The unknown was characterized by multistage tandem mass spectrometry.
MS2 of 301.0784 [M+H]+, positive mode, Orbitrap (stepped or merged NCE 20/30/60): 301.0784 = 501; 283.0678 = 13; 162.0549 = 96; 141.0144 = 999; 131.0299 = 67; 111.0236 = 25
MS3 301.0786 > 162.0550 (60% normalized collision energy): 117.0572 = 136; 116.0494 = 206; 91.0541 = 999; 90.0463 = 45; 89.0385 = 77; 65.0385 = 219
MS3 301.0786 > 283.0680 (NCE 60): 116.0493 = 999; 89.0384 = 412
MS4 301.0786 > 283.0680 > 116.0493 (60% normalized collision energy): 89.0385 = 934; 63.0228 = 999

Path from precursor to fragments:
C16H11F2N2O2+ -(H2O)-> C16H9F2N2O+ -(C8H3F2NO)-> C8H6N+
{"formula": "C16H10F2N2O2", "smiles": "c1oc(NC(=O)c2ccc(F)cc2F)nc1-c1ccccc1"}
